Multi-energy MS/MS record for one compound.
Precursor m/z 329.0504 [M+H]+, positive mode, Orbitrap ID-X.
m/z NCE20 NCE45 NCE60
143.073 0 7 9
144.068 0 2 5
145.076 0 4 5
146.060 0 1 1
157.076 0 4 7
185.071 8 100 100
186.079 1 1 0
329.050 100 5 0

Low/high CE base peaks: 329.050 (C17H14ClN2OS+) / 185.071 (C11H9N2O+).
{"fragments": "185.071 C11H9N2O+", "formula": "C17H13ClN2OS", "smiles": "O=C(CSc1ccc(Cl)cc1)Nc1cccc2ncccc12"}
